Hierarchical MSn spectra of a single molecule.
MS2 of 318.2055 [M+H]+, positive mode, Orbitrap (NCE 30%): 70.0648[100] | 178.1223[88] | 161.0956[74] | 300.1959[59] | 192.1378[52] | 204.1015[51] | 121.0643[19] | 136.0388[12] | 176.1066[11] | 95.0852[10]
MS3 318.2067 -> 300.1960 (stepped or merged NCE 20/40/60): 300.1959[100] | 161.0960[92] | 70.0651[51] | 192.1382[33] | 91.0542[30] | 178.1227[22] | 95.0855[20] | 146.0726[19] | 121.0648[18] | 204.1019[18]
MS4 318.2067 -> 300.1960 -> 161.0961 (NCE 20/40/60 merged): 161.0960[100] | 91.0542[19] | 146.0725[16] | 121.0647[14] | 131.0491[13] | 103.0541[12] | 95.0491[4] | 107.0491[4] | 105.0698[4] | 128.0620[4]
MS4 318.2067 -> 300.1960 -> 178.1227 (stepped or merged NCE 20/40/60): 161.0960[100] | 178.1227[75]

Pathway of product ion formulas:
C19H28NO3+ -(H2O)-> C19H26NO2+ -(C8H13NO)-> C11H13O+
C19H28NO3+ -(H2O)-> C19H26NO2+ -(C8H10O)-> C11H16NO+
Molecular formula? C19H27NO3. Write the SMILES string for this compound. C1CCC(O)(CC(=O)N2CCCC2c2ccccc2OC)CC1. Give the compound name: 2-(1-hydroxycyclohexyl)-1-[2-(2-methoxyphenyl)pyrrolidin-1-yl]ethan-1-one.
